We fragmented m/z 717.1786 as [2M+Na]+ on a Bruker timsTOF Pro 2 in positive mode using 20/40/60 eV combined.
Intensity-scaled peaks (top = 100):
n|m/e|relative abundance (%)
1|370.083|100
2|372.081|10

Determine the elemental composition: C16H17N3O4S.
